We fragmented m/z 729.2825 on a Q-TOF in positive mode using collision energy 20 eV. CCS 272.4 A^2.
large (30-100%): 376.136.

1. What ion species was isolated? [2M+Na]+
2. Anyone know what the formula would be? C18H24FNO3S
